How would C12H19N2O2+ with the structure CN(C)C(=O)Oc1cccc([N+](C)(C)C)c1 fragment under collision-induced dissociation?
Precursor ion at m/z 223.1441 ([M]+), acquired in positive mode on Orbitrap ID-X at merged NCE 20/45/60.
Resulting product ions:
223.144 999 C12H19N2O2+
72.044 925 C3H6NO+
208.121 209 C11H16N2O2+
151.100 47 C9H13NO+
150.092 37 C9H12NO+
